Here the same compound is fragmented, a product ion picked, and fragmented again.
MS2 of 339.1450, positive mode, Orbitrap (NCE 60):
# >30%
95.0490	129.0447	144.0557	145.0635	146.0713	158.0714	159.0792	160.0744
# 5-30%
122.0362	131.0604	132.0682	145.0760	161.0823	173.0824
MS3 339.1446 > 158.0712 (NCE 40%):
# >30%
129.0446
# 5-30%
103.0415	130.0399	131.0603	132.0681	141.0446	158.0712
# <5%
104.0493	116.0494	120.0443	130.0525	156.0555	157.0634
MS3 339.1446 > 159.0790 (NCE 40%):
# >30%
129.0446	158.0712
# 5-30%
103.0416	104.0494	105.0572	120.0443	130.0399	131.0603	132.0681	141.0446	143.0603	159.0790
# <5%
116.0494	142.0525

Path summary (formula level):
C18H19N4O3+ -(C9H11NO3)-> C9H8N3+
C18H19N4O3+ -(C9H10NO3)-> C9H9N3+
Adduct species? [M+H]+
Give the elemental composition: C18H18N4O3
Proposed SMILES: CCOc1ccccc1OCC(=O)NN=C1N=C(N)c2ccccc21
